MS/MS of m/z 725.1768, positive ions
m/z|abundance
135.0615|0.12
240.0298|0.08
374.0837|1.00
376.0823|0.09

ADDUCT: [2M+Na]+
FORMULA: C17H18FNO4S
INSTRUMENT: Bruker timsTOF Pro 2
COLLISION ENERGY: 20/40/60 eV combined
CCS: 266.3
